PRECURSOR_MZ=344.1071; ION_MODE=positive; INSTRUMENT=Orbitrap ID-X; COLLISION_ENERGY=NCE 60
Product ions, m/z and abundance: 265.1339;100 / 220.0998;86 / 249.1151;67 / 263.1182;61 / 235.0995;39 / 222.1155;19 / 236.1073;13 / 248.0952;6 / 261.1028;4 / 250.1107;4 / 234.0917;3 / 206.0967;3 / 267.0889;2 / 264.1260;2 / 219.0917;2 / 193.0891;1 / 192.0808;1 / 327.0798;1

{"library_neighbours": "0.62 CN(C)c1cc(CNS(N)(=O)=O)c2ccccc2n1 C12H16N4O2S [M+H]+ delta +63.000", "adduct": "[M+H]+", "formula": "C17H17N3O3S", "precursor_ion": "C17H18N3O3S+", "groups": "methoxy; sulfonamide; benzene ring; pyridine", "name": "Enpp-1-IN-1", "smiles": "COc1ccc2c(-c3ccc(CNS(N)(=O)=O)cc3)ccnc2c1"}
